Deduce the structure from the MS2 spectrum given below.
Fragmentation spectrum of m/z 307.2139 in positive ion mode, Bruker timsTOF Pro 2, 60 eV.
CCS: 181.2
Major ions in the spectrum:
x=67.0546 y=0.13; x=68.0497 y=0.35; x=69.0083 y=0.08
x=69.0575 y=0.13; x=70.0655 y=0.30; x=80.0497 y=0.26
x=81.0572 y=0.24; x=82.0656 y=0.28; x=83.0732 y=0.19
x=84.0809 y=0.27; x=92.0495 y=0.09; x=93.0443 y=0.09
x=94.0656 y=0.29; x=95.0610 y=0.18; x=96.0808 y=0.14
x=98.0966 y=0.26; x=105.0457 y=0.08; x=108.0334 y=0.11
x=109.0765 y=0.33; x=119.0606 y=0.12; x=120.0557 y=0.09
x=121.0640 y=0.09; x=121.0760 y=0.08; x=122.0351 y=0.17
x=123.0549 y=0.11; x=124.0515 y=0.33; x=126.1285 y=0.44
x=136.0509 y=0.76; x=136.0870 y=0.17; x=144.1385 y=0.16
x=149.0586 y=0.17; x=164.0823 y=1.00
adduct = [M+H]+
formula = C16H26N4O2
groups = alcohol; urea; pyrrolidine; pyrazole
smiles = CCCC1(CO)CCN(C(=O)Nc2cc(C3CC3)n(C)n2)C1
